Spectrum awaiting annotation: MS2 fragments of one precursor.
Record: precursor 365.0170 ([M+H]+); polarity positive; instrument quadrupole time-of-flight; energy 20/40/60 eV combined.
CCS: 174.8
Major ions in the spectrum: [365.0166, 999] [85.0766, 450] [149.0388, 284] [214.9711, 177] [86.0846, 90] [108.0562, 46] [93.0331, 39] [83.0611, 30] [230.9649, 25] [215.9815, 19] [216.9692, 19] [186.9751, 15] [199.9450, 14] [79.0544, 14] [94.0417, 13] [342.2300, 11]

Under [M+H]+, neutral M equals 365.0170 - 1.0073 = 364.0097 Da.
Elemental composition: C12H17BrN2O4S, +1.3 ppm, RDBE 5.
Going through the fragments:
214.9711 C8H8BrO2+, loss of C4H10N2O2S
108.0562 C7H8O+, loss of C5H10BrN2O3S
86.0846 C4H10N2+, loss of C8H8BrO4S
85.0766 C4H9N2+, loss of C8H9BrO4S
What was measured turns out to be COc1cc(Br)c(S(=O)(=O)N2CCNCC2)cc1OC, i.e. C12H17BrN2O4S.
